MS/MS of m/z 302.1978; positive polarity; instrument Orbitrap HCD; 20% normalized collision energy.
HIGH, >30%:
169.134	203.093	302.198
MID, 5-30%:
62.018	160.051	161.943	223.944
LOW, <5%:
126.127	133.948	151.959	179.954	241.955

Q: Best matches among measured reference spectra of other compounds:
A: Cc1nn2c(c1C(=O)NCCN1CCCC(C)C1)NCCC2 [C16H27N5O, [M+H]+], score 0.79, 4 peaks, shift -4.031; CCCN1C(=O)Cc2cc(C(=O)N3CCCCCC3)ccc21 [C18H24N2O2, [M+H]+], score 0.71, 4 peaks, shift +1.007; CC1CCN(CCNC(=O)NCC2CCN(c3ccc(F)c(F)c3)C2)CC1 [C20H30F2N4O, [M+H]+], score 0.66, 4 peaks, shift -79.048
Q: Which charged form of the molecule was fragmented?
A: [M+H]+
Q: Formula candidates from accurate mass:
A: C8H25ClFN9 (-0.1 ppm), C16H23N5O (+0.9 ppm), C16H31NS2 (+2.4 ppm); 5 CHNOPSFCl formulas within 5 ppm
Q: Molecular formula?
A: C16H23N5O
Q: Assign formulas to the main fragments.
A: 203.093 C10H11N4O+; 169.134 C9H17N2O+; 160.051 C8H6N3O+
Q: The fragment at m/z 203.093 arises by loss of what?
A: C6H13N
Q: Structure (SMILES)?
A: CC1CCCN(CCNC(=O)c2c(N)nn3ccccc23)C1
